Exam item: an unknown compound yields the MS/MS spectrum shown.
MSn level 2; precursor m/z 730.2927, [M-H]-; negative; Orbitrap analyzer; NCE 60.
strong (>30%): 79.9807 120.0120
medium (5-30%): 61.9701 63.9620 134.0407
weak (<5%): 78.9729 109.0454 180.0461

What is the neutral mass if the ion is [M-H]-? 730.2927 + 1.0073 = 731.3000 Da.
Elemental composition C35H46FN5O9S (-0.1 ppm, RDBE 15), picked from 509 formulas within 5 ppm.
Peak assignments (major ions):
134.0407 C8H5FN-, loss of C27H40N4O9S
120.0120 C3H6NO2S-, loss of C32H39FN4O7
79.9807 H2NO2S-, loss of C35H43FN4O7
78.9729 HNO2S-, loss of C35H44FN4O7
63.9620 O2S-, loss of C35H45FN5O7
61.9701 NOS-, loss of C35H45FN4O8
Compound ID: Danoprevir; molecular formula C35H46FN5O9S; SMILES CC(C)(C)OC(=O)NC1CCCCCC=CC2CC2(C(=O)NS(=O)(=O)C2CC2)NC(=O)C2CC(OC(=O)N3Cc4cccc(F)c4C3)CN2C1=O
